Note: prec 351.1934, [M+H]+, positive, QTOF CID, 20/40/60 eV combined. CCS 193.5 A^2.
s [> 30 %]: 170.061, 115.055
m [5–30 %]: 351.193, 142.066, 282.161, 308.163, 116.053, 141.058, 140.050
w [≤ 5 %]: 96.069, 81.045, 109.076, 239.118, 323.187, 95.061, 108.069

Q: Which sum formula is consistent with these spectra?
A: C19H22N6O
Q: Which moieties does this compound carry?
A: amide, tertiary amine, nitrile, benzene ring, pyrrolidine
Q: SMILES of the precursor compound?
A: CN(C)C1CN(C(=O)c2ccc(C3(C#N)CC3)cc2)CC1n1ccnn1
